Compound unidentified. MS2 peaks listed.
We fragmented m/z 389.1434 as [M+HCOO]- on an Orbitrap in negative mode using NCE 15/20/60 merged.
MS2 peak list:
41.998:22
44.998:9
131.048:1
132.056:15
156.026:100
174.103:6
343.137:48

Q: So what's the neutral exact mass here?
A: 344.1449
Q: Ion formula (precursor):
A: C19H19F2N4O3-
Q: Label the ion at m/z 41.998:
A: CNO-
Q: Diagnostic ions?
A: 41.998 = cyanate
Q: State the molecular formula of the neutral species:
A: C18H18F2N4O
Q: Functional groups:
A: amide, benzene ring, pyridine, imidazole, aryl fluoride
Q: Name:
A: 3,5-DIFLUORO-N-(2-{3-PROPYL-3H-IMIDAZO[4,5-B]PYRIDIN-2-YL}ETHYL)BENZAMIDE
Q: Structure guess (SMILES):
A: CCCn1c(CCNC(=O)c2cc(F)cc(F)c2)nc2cccnc21
